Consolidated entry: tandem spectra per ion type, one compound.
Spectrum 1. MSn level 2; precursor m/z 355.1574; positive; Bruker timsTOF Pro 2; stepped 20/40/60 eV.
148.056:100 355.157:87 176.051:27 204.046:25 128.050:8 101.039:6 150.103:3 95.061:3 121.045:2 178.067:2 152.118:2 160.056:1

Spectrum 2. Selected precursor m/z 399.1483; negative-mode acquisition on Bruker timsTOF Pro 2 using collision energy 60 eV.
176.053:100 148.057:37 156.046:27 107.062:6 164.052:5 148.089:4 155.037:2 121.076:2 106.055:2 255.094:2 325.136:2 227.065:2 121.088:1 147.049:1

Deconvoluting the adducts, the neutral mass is 354.1501 from 355.1574 as [M+H]+; 354.1501 from 399.1483 as [M+HCOO]-.
Q: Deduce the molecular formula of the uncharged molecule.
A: C19H19FN4O2
Q: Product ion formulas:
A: from the [M+HCOO]- precursor, 176.053 C10H7FNO-, 164.052 C9H7FNO-, 156.046 C10H6NO-, 148.057 C9H7FN-, 107.062 C6H7N2-
Q: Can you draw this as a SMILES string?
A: Cc1cc(F)c2nc(O)cc(C(=O)N3CCC(c4ccn[nH]4)CC3)c2c1
Q: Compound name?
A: 8-fluoro-6-methyl-4-[4-(1H-pyrazol-5-yl)piperidine-1-carbonyl]quinolin-2-ol
